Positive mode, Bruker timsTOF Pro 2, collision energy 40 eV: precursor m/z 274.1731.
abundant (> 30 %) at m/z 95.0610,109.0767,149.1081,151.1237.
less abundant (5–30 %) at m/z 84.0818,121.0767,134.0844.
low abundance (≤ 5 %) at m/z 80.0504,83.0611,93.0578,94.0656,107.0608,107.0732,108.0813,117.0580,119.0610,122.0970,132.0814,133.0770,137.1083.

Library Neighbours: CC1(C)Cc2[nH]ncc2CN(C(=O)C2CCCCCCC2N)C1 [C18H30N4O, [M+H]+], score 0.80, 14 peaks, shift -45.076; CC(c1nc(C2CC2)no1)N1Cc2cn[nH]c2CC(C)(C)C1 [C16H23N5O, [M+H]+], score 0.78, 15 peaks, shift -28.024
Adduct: [M+H]+
Candidate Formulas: C13H21F2N3O (+2.0 ppm), C13H24FN3S (-6.1 ppm), C16H20FN3 (+6.2 ppm); 7 CHNOPSFCl formulas within 10 ppm
Formula: C13H21F2N3O
Fragments: 108.0813 C7H10N+; 107.0608 C6H7N2+; 94.0656 C6H8N+; 84.0818 C5H10N+; 83.0611 C4H7N2+
Smiles: CC1(C)Cc2[nH]ncc2CN(CCOCC(F)F)C1
